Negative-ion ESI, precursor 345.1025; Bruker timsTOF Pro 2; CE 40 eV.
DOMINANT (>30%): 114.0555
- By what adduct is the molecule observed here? [M-H]-
- What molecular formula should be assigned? C16H18N4O3S
- Which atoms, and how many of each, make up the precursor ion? C16H17N4O3S-
- Structure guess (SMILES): Cc1cc(C)cc(-c2nnc(NC(=O)N3CCC(C(=O)O)C3)s2)c1
